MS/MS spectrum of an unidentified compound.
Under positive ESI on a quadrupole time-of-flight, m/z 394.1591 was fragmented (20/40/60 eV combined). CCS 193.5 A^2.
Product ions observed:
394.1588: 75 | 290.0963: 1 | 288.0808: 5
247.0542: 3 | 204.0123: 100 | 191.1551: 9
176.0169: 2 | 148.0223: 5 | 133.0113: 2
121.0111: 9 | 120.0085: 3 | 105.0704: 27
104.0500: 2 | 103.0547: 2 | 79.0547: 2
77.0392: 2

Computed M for [M+H]+: 394.1591 - 1.0073 = 393.1518
118 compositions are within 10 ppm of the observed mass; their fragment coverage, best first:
C19H24FN3O3S -1.1 ppm, 100%
C22H23N3O2S +1.8 ppm, 100%
C14H25ClFN7OS +1.1 ppm, 99%
C13H25FN7O2PS +1.6 ppm, 98%
C15H23N9S2 +0.1 ppm, 97%
Coverage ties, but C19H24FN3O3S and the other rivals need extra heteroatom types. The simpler C22H23N3O2S is right (+1.8 ppm; RDBE 13).
Here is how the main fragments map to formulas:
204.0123 C10H6NO2S+, loss of C12H18N2
191.1551 C12H19N2+, loss of C10H5NO2S
148.0223 C8H6NS+, loss of C14H18N2O2
105.0704 C8H9+, loss of C14H15N3O2S
Parts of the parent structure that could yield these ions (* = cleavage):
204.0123 *C(=O)c1ccc(-c2cccs2)[nH]c1=O
191.1551 *N1CCN(Cc2ccccc2C)CC1
105.0704 *Cc1ccccc1C
Spectrum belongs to 3-{4-[(2-methylphenyl)methyl]piperazine-1-carbonyl}-6-(thiophen-2-yl)-1,2-dihydropyridin-2-one (C22H23N3O2S); structure given as Cc1ccccc1CN1CCN(C(=O)c2ccc(-c3cccs3)[nH]c2=O)CC1.
